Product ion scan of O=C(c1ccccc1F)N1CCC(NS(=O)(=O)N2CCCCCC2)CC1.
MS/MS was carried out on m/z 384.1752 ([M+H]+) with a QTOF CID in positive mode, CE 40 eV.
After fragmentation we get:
strong (>30%): 123.025
medium (5-30%): 285.071 206.098 100.112
weak (<5%): 95.030
CCS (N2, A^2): 187.8
